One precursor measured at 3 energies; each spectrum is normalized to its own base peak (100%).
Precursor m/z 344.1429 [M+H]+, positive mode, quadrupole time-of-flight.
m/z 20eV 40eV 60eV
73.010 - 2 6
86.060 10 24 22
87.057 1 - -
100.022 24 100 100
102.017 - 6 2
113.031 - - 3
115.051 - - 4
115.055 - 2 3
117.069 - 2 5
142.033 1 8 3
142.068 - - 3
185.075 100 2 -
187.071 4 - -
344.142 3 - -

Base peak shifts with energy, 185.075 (C8H13N2OS+) first, then 100.022 (C4H6NS+) at the top of the ramp.
1. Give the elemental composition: C18H21N3O2S
2. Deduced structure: Cc1csc(C2COCCN2C(=O)NCC2Cc3ccccc32)n1
